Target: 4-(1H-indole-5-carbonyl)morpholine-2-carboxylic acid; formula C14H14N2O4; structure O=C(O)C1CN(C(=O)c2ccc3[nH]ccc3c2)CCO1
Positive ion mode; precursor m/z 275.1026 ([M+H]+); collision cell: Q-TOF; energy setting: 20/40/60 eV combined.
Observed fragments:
89.0395(9%)
116.0502(54%)
130.0504(3%)
144.0450(100%)
229.0976(3%)
275.1033(10%)
